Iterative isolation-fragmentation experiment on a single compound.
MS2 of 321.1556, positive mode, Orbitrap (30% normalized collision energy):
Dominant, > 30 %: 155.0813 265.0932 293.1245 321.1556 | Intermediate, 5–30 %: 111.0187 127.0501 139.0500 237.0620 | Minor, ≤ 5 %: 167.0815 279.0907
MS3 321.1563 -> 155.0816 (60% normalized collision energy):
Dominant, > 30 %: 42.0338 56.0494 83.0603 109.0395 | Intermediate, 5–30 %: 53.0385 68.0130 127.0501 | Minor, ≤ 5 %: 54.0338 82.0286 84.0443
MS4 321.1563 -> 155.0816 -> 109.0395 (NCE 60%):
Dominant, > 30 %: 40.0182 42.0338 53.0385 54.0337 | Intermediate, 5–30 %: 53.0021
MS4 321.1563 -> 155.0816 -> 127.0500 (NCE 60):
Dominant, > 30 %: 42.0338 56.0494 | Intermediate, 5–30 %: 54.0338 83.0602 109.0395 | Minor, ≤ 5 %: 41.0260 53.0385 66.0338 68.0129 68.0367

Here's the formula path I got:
C15H21N4O4+ -(C8H10N2O2)-> C7H11N2O2+ -(C2H6O)-> C5H5N2O+
C15H21N4O4+ -(C8H10N2O2)-> C7H11N2O2+ -(C2H4)-> C5H7N2O2+
1. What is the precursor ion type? [M+H]+
2. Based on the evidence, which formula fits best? C15H20N4O4
3. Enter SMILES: CCOC(=O)c1cnn(-c2nc(OCC)cc(OCC)n2)c1C
